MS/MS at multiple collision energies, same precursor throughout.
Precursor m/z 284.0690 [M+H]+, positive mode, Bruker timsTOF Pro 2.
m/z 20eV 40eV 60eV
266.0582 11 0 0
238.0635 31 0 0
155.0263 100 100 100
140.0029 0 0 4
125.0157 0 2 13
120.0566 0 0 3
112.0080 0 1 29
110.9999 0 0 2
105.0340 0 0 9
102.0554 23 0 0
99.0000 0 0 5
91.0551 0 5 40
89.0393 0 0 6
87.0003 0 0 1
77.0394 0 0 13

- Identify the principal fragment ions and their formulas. 266.0582 C13H13ClNO3+, 238.0635 C12H13ClNO2+, 155.0263 C8H8ClO+, 125.0157 C7H6Cl+, 112.0080 C6H5Cl+, 102.0554 C4H8NO2+, 91.0551 C7H7+, 77.0394 C6H5+
- Formula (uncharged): C13H14ClNO4
- Suggested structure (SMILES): COc1ccc(CC(=O)NC2(C(=O)O)CC2)c(Cl)c1
